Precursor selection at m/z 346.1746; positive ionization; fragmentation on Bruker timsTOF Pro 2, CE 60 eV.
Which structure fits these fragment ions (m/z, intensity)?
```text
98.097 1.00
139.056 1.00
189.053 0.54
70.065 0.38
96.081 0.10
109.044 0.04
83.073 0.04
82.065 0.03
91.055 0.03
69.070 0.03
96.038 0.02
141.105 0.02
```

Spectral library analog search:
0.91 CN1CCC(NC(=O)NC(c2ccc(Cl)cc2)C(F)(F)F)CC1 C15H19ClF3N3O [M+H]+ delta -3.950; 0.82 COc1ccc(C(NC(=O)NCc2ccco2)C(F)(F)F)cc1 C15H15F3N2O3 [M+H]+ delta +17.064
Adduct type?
[M+H]+
Monoisotopic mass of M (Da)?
345.1664
Possible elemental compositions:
C14H27F3NO3P (-2.1 ppm), C11H28N3O7P (+2.4 ppm), C16H22F3N3O2 (+2.6 ppm), C10H24FN5O7 (+3.9 ppm), C14H30F2NO2PS (-8.6 ppm); 47 CHNOPSFCl formulas within 10 ppm
What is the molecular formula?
C16H22F3N3O2
Give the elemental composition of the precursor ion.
C16H23F3N3O2+
Deduced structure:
N1(C)CCC(NC(=O)NC(c2ccc(OC)cc2)C(F)(F)F)CC1
